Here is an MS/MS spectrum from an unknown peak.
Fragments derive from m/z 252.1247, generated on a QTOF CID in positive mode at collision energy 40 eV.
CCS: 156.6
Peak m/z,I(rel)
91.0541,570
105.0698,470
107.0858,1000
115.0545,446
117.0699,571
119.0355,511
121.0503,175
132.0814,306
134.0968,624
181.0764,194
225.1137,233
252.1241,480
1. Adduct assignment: [M+H]+
2. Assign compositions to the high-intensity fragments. 134.0968 C9H12N+; 119.0355 C5H3N4+; 117.0699 C9H9+; 107.0858 C8H11+; 91.0541 C7H7+
3. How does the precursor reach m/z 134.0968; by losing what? C5H2N4
4. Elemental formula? C14H13N5
5. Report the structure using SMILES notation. Cc1ccc2c(c1)CN(c1ncnc3[nH]ncc13)C2
